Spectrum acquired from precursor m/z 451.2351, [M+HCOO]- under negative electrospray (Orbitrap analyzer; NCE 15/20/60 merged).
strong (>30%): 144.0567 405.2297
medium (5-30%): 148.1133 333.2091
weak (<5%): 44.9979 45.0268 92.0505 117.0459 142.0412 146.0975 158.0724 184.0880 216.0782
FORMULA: C24H30N4O2
SMILES: CCCCN(CCCNc1nc(C(=O)OCC)nc2ccccc12)c1ccccc1
